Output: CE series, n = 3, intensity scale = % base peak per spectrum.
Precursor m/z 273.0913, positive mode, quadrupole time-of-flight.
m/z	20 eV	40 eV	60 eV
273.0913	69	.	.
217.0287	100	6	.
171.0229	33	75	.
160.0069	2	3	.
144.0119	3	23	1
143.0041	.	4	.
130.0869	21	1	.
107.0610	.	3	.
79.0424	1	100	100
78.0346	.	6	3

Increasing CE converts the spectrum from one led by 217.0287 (C7H9N2O4S+) to one led by 79.0424 (C5H5N+).
Adduct	[M+H]+
Fragments	217.0287 C7H9N2O4S+, 171.0229 C6H7N2O2S+, 144.0119 C5H6NO2S+, 130.0869 C6H12NO2+, 79.0424 C5H5N+
Formula	C11H16N2O4S
Smiles	CCC(C)N(CC(=O)O)S(=O)(=O)c1cccnc1
